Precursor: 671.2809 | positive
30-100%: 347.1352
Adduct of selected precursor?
[2M+Na]+
Calc. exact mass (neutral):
324.1449
Q: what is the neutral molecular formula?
C17H19F3N2O
Instrument:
Bruker timsTOF Pro 2
Collision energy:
stepped 20/40/60 eV
Collision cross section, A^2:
264.2
